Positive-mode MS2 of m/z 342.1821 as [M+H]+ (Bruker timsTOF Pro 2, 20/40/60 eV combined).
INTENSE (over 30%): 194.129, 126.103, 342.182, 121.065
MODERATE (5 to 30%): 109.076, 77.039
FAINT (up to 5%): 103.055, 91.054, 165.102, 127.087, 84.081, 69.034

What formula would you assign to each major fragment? 194.129 C10H16N3O+, 126.103 C6H12N3+, 121.065 C8H9O+, 109.076 C6H9N2+, 77.039 C6H5+. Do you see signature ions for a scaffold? 91.054 = benzyl/tropylium, 84.081 = tetrahydropyridinium (piperidine type), 77.039 = phenyl. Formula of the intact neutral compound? C19H23N3O3. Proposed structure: Cc1ccc(CC(=O)N2CCCC(c3noc(C4CC4)n3)C2)cc1O. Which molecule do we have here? 1-[3-(5-cyclopropyl-1,2,4-oxadiazol-3-yl)piperidin-1-yl]-2-(3-hydroxy-4-methylphenyl)ethan-1-one.
